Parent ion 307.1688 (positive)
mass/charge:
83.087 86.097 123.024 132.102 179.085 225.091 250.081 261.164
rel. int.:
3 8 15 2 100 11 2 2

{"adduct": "[M+H]+", "neutral_mass": "306.1613", "candidate_formulas": "C11H20F2N6O2 (-0.2 ppm), C13H26N2O4S (+0.6 ppm), C15H28Cl2N2 (-4.7 ppm), C18H23FO3 (-5.2 ppm), C14H27O5P (+6.2 ppm); 25 CHNOPSFCl formulas within 10 ppm", "formula": "C13H26N2O4S", "fragments": "225.091 C7H17N2O4S+; 179.085 C6H15N2O2S+; 86.097 C5H12N+", "diagnostic_ions": "86.097 = leucine/isoleucine immonium", "smiles": "CCC(C)C(NS(=O)(=O)N(C)C1CCCCC1)C(=O)O", "instrument": "Bruker timsTOF Pro 2", "collision_energy": "20 eV", "ccs": "169.1"}
